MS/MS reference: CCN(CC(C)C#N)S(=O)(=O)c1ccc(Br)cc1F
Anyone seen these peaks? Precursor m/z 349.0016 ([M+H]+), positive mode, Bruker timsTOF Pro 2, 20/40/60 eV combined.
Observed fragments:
strong (>30%): 94.0217 160.9398 172.9395 188.9341 236.9019 293.9592 349.0014
medium (5-30%): 74.0155 111.0927 200.9459
weak (<5%): 58.0656 84.0811 147.0208
Collision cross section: 161.5
